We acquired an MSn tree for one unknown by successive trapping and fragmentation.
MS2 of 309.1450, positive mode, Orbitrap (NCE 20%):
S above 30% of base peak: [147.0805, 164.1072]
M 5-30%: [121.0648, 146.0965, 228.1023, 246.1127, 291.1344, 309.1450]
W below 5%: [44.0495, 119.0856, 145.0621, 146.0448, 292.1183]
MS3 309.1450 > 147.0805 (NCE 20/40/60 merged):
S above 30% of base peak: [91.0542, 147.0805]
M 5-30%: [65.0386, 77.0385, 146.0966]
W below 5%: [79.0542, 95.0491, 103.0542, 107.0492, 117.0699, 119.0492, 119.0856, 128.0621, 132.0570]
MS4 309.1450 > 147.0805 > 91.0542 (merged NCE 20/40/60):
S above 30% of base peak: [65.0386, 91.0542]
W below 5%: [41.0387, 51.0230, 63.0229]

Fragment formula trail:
C15H21N2O5+ -(C5H10N2O4)-> C10H11O+ -(C3H4O)-> C7H7+
ADDUCT	[M+H-H2O]+
FORMULA	C15H22N2O6
SMILES	C(O)(CC(N)C(=O)NC(C)C(O)C12CC1CC=CC2=O)C(=O)O
